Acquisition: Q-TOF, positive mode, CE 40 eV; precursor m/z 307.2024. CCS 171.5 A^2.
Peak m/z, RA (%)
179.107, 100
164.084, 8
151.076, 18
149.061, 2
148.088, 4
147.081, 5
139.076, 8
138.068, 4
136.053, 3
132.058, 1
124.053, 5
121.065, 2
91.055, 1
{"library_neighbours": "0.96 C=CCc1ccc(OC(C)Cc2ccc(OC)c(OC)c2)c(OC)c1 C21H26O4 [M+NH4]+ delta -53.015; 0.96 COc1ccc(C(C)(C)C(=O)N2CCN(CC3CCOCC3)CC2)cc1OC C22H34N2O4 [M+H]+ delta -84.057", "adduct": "[M+H]+", "formula": "C17H26N2O3", "precursor_ion": "C17H27N2O3+", "fragments": "179.107 C11H15O2+; 164.084 C10H12O2+; 139.076 C8H11O2+", "smiles": "COc1ccc(C(C)(C)C(=O)N2CCCNCC2)cc1OC"}
